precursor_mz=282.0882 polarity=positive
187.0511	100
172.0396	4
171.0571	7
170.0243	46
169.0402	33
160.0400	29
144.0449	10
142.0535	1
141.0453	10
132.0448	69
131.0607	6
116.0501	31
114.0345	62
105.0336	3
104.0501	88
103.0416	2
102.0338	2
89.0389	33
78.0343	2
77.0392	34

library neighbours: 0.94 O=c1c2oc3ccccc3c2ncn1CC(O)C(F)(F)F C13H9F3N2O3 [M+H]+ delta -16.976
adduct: [M+H]+
candidate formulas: C8H17ClN5O2P (+0.3 ppm), C7H13ClFN7O2 (+2.1 ppm), C15H11N3O3 (+3.1 ppm); 33 CHNOPSFCl formulas within 10 ppm
formula: C15H11N3O3
diagnostic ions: 77.0392 = phenyl
smiles: C#CCNC(=O)Cn1cnc2c(oc3ccccc32)c1=O
instrument: Bruker timsTOF Pro 2
collision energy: 60 eV
ccs: 166.4
